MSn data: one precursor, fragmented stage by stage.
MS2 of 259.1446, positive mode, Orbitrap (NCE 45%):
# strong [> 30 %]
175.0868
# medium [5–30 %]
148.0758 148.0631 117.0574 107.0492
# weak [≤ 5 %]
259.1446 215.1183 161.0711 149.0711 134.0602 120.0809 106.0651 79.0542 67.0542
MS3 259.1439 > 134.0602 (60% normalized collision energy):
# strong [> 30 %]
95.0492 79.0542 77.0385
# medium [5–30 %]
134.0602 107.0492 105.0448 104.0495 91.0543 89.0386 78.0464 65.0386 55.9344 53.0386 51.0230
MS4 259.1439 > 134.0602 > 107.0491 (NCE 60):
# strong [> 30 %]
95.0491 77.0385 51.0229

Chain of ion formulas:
C15H19N2O2+ -(C7H11NO)-> C8H8NO+ -(CHN)-> C7H7O+
{"adduct": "[M+H]+", "formula": "C15H18N2O2", "smiles": "Cc1cccc2nc(N3CCOCC4(CC4)C3)oc12"}
